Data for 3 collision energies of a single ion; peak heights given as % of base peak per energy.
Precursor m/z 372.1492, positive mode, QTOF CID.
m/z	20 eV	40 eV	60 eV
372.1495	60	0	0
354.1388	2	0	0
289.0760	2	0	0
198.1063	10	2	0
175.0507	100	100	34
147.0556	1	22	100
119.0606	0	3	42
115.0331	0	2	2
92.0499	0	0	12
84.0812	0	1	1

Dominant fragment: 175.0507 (C9H7N2O2+) at low energy, 147.0556 (C8H7N2O+) at high energy.
What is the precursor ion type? [M+H]+
Fragment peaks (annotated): 198.1063 C9H16N3S+, 175.0507 C9H7N2O2+, 147.0556 C8H7N2O+, 119.0606 C7H7N2+, 92.0499 C6H6N+
Formula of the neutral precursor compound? C18H21N5O2S
Propose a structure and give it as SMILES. Cc1csc(NC2CCN(C(=O)c3ccc4[nH]c(=O)n(C)c4c3)CC2)n1
Record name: 1-methyl-6-{4-[(4-methyl-1,3-thiazol-2-yl)amino]piperidine-1-carbonyl}-2,3-dihydro-1H-1,3-benzodiazol-2-one
